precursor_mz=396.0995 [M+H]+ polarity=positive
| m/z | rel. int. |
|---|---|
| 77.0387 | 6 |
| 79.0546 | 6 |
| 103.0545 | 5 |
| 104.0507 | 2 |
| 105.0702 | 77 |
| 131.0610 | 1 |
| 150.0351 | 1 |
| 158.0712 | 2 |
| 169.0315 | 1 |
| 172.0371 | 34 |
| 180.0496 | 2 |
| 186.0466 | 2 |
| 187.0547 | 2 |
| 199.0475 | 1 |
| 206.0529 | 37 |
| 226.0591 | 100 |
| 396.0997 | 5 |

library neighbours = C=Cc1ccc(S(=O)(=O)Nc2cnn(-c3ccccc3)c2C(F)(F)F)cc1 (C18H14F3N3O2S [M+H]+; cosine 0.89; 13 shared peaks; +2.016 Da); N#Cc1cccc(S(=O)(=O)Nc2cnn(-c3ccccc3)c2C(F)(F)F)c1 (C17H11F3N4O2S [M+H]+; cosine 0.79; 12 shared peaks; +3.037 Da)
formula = C18H16F3N3O2S
fragments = 226.0591 C10H7F3N3+, 206.0529 C10H6F2N3+, 105.0702 C8H9+, 79.0546 C6H7+, 77.0387 C6H5+
smiles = Cc1ccc(C)c(S(=O)(=O)Nc2cnn(-c3ccccc3)c2C(F)(F)F)c1
instrument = Bruker timsTOF Pro 2
collision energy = 40 eV
ccs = 186.6
